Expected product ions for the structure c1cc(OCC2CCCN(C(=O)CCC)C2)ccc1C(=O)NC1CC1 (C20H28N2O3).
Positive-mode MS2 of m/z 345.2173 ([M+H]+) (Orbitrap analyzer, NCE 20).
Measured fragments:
98.096 3
137.071 6
147.080 4
168.138 100
206.129 6
288.159 26
306.170 42
345.216 8
